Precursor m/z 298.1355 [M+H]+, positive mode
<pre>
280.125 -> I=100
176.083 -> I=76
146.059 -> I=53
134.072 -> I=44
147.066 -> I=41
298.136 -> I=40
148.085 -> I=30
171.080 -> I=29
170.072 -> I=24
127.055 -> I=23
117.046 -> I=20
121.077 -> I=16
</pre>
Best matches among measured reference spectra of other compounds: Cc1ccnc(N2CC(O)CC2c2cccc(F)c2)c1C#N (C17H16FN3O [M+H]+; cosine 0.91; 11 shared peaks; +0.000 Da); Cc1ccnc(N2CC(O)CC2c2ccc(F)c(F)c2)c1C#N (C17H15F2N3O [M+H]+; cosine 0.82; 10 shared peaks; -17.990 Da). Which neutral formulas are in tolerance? C17H16FN3O (+1.6 ppm), C15H21FNO2P (-3.9 ppm), C7H17F2N9S (-4.5 ppm), C12H19N5O2S (+7.7 ppm); 27 CHNOPSFCl formulas within 10 ppm. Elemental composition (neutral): C17H16FN3O. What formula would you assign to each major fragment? 280.125 C17H15FN3+, 176.083 C9H10N3O+, 146.059 C9H8NO+. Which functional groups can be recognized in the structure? alcohol, nitrile, benzene ring, pyridine, pyrrolidine, aryl fluoride. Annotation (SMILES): Cc1ccnc(N2CC(O)CC2c2ccc(F)cc2)c1C#N. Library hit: 2-[2-(4-fluorophenyl)-4-hydroxypyrrolidin-1-yl]-4-methylpyridine-3-carbonitrile. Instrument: Bruker timsTOF Pro 2. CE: 20/40/60 eV combined. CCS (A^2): 167.8.
